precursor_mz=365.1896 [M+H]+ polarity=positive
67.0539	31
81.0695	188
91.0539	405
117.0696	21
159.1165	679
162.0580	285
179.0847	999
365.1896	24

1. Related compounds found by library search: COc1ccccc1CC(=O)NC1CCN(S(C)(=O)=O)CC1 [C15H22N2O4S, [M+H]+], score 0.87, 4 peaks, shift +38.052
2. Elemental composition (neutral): C19H28N2O3S
3. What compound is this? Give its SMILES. CS(=O)(=O)N1CCCC1CNC(=O)C1CCC(c2ccccc2)CC1
4. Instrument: Orbitrap ID-X
5. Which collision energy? NCE 30%
